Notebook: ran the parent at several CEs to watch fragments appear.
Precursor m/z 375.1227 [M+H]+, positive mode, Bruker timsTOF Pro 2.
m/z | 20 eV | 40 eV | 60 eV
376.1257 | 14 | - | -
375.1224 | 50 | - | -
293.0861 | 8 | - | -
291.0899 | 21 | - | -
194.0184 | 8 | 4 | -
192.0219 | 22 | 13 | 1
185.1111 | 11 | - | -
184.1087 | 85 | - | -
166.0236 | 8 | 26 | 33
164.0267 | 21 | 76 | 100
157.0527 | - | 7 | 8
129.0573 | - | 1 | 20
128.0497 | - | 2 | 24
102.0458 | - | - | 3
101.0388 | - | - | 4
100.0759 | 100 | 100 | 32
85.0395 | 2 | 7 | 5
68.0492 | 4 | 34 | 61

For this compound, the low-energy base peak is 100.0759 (C5H10NO+) and the high-energy base peak is 164.0267 (C9H7ClN+).
FORMULA: C18H19ClN4O3
SMILES: COC1CC(c2nnc(C)o2)N(C(=O)Cc2c[nH]c3cc(Cl)ccc23)C1
